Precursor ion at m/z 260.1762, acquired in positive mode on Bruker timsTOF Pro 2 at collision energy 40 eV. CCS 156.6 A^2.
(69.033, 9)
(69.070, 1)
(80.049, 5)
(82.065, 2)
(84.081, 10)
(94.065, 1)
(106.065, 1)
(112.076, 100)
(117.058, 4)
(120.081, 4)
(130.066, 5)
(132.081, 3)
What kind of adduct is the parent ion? [M+H]+. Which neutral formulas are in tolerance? C15H21N3O (+1.8 ppm), C12H22FN3O2 (-2.6 ppm), C13H26NO2P (-4.6 ppm), C14H26ClNO (-5.3 ppm), C10H21F4N3 (+6.8 ppm); 6 CHNOPSFCl formulas within 10 ppm. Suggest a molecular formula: C15H21N3O. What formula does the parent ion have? C15H22N3O+. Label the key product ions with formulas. 112.076 C6H10NO+, 84.081 C5H10N+, 69.033 C4H5O+. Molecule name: 1-{2-[2-(pyridin-3-yl)pyrrolidin-1-yl]ethyl}pyrrolidin-2-one. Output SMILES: C(CN1CCCC1=O)N1CCCC1c1cccnc1.
